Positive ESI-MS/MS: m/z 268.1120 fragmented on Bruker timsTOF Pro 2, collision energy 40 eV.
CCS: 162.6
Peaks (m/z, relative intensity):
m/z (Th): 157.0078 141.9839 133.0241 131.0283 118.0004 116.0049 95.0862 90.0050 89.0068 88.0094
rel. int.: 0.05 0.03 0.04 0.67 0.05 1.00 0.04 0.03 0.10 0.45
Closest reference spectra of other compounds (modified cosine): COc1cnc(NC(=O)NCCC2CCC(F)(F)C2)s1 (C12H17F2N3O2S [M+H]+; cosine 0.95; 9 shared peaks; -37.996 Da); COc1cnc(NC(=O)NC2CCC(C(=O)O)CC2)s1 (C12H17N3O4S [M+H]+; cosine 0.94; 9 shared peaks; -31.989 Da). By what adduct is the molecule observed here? [M+H]+. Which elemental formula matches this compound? C12H17N3O2S. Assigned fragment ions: 157.0078 C5H5N2O2S+; 131.0283 C4H7N2OS+; 116.0049 C3H4N2OS+; 95.0862 C7H11+; 88.0094 C2H4N2S+. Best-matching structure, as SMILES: COc1cnc(NC(=O)NCC2CC=CCC2)s1.
